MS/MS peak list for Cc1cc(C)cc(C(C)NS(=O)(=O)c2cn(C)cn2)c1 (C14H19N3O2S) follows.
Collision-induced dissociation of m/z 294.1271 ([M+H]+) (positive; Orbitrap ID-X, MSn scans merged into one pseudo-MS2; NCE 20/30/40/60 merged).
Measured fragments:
162.0332 : 100 C4H8N3O2S+
81.0446 : 26 C4H5N2+
83.0603 : 24 C4H7N2+
82.0524 : 17 C4H6N2+
54.0338 : 7
294.1272 : 6 C14H20N3O2S+
42.0338 : 5 C2H4N+
133.1012 : 3 C10H13+
55.0416 : 3
98.0474 : 2
